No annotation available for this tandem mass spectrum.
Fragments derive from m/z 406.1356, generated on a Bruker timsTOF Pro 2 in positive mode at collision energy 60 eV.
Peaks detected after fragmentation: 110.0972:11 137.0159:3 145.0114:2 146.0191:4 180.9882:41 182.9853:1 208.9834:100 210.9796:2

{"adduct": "[M+H]+", "formula": "C20H24ClN3O2S", "smiles": "Cc1ccc2c(Cl)c(C(=O)N3CCC(N4CCCC4C(N)=O)CC3)sc2c1"}
